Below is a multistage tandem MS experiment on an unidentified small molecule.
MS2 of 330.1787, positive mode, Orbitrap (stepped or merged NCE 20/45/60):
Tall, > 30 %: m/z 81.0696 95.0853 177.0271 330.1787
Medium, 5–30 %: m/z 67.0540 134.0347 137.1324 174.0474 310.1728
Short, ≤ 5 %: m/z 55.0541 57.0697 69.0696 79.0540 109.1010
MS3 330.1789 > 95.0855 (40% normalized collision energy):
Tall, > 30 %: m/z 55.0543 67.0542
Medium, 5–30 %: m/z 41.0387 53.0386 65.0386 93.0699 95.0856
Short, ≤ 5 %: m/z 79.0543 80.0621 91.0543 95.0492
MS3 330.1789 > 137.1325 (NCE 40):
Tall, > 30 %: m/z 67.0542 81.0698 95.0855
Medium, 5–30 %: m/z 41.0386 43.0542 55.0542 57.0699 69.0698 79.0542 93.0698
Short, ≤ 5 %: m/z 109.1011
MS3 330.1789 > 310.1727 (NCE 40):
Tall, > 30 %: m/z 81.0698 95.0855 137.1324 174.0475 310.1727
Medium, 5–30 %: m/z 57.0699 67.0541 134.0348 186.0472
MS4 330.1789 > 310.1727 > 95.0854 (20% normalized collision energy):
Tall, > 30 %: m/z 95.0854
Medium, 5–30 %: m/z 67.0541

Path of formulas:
C16H23F3N3O+ -(C9H12F3N3O)-> C7H11+
C16H23F3N3O+ -(C6H6F3N3O)-> C10H17+
C16H23F3N3O+ -(FH)-> C16H22F2N3O+ -(C9H11F2N3O)-> C7H11+
ADDUCT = [M+H]+
FORMULA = C16H22F3N3O
SMILES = Cn1ncc(C(=O)N2CC3(C)CC2CC(C)(C)C3)c1C(F)(F)F
